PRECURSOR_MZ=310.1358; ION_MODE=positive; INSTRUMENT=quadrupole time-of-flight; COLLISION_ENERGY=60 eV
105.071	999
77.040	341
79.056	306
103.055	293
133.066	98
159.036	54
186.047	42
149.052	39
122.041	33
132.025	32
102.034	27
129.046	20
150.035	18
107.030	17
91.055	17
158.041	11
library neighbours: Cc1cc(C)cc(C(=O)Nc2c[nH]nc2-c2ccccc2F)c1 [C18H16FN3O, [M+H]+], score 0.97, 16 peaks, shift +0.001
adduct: [M+H]+
formula: C18H16FN3O
fragments: 186.047 C10H5FN3+, 159.036 C9H4FN2+, 133.066 C9H9O+
smiles: Cc1cccc(C(=O)Nc2c[nH]nc2-c2ccccc2F)c1C
